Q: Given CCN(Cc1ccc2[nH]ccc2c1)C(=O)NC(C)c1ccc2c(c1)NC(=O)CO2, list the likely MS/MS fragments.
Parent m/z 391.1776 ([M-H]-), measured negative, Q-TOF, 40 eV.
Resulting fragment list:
262.1203 (78), 217.0610 (2), 191.0827 (100), 189.0665 (2), 174.0562 (29), 163.0879 (17), 148.0409 (51), 146.0613 (16), 144.0459 (4), 116.0513 (3), 106.0303 (2)
